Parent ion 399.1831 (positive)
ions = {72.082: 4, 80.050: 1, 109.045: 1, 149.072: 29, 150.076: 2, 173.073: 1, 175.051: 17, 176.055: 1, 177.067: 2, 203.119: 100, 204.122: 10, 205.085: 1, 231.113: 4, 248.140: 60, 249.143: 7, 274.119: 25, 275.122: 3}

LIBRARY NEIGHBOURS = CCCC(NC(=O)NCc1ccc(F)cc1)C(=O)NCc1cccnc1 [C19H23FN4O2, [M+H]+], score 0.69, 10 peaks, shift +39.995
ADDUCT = [M+H]+
NEUTRAL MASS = 398.1754
CANDIDATE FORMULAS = C21H23FN4O3 (+1.0 ppm), C15H29Cl2FN6O (-1.4 ppm), C18H24F6N2O (-8.7 ppm), C19H31N2O3PS (-8.7 ppm), C18H25ClF2N6 (-9.8 ppm); 103 CHNOPSFCl formulas within 10 ppm
FORMULA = C21H23FN4O3
SMILES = CCCC(NC(=O)NCc1ccc(F)cc1)C(=O)Nc1ccc2nc(C)oc2c1
INSTRUMENT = Bruker timsTOF Pro 2
COLLISION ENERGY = 40 eV
CCS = 196.7
